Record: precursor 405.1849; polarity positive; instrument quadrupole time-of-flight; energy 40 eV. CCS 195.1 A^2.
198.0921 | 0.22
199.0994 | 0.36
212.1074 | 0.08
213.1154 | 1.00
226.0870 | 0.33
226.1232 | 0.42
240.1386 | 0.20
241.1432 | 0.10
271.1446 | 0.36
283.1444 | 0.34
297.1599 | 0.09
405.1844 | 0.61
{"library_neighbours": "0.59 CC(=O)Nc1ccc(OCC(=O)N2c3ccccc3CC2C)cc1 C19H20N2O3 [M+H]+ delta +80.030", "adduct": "[M+H]+", "candidate_formulas": "C21H28N2O4S (+1.6 ppm), C22H24N6S (-1.7 ppm), C18H26F6O3 (-2.5 ppm), C20H31Cl2FN2O (-5.3 ppm), C13H29FN4O7S (+8.7 ppm); 124 CHNOPSFCl formulas within 10 ppm", "formula": "C21H28N2O4S", "smiles": "CCN(C(=O)c1cc(C2CC2)nc2ccc(OC)cc12)C(C)CS(=O)(=O)CC"}
